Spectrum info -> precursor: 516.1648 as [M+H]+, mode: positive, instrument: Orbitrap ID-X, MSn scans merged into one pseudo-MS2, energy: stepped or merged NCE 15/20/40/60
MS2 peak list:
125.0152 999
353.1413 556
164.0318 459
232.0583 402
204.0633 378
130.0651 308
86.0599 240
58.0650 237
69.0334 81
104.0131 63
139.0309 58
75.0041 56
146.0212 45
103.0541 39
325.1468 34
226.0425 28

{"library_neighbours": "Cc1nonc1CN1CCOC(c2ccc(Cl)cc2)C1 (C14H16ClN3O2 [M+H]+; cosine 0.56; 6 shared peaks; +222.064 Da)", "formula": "C27H25ClF3N3O2", "smiles": "c1(OC(C)(C)C(=O)NC(C)C(Cc2ccc(Cl)cc2)c2cccc(C#N)c2)ccc(C(F)(F)F)cn1"}
